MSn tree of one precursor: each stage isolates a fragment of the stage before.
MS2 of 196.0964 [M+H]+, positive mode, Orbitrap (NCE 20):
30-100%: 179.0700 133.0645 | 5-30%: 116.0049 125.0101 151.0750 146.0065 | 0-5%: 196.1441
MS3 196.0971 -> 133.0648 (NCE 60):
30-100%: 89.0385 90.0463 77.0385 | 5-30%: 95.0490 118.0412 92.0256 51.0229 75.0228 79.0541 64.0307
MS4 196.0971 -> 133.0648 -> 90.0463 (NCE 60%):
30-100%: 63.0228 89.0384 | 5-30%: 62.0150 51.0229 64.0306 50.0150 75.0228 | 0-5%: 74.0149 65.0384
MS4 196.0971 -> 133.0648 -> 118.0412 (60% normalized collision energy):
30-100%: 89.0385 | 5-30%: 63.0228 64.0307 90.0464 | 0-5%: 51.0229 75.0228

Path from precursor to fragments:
C10H14NO3+ -(CH5NO2)-> C9H9O+ -(C2H3O)-> C7H6+
C10H14NO3+ -(CH5NO2)-> C9H9O+ -(CH3)-> C8H6O+
Which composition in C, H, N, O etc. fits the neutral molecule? C10H13NO3
Compound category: Carboxylic acids and derivatives
Which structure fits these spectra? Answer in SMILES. COc1ccc(C(C)(N)C(=O)O)cc1
